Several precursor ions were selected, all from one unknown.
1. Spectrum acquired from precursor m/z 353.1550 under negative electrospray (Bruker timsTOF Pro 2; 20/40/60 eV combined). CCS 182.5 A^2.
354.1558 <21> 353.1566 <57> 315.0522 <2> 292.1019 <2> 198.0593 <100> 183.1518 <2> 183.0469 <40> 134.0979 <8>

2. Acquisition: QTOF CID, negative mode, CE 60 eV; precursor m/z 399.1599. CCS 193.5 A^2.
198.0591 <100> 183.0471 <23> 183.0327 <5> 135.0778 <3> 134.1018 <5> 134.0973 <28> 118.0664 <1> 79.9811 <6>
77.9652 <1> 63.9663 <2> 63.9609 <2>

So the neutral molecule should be 354.1623 from 353.1550 as [M-H]-; 354.1617 from 399.1599 as [M+HCOO]-.
Question: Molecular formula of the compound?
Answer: C17H26N2O4S
Question: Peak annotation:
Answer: from the [M-H]- precursor, 198.0593 C9H12NO2S-
Question: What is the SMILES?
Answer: CC(C)c1ccc(S(=O)(=O)N2CCC(C(=O)NCCO)CC2)cc1
